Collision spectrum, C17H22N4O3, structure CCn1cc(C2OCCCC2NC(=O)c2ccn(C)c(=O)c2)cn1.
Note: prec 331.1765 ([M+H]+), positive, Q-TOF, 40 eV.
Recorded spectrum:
80.050 11 = C5H6N+
81.046 10 = C4H5N2+
97.076 7 = C5H9N2+
108.045 16 = C6H6NO+
109.077 71 = C6H9N2+
123.056 5 = C6H7N2O+
123.092 20 = C7H11N2+
136.040 30 = C7H6NO2+
151.087 40 = C8H11N2O+
153.067 15 = C7H9N2O2+
179.119 100 = C10H15N2O+
217.098 6 = C12H13N2O2+
Collision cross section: 177.8
